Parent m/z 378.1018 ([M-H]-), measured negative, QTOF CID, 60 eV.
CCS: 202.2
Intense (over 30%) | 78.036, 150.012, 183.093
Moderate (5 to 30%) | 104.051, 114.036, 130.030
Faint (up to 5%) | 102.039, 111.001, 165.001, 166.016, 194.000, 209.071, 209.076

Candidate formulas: C21H18ClN3O2 (+0.8 ppm), C13H22ClN5O4S (+2.6 ppm), C14H15ClFN9O (+4.9 ppm); 126 CHNOPSFCl formulas within 10 ppm
So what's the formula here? C21H18ClN3O2
Ion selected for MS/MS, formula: C21H17ClN3O2-
Q: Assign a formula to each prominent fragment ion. 183.093 C12H11N2-, 150.012 C8H5ClN-, 130.030 C8H4NO-, 104.051 C7H6N-, 78.036 C5H4N-
Groups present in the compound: amide, benzene ring, pyridine, aryl chloride
Putative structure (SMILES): O=C(CNC(=O)c1cccc(Cl)c1)Nc1ccc(Cc2ccncc2)cc1
Which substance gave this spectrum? 2-[(3-chlorophenyl)formamido]-N-{4-[(pyridin-4-yl)methyl]phenyl}acetamide
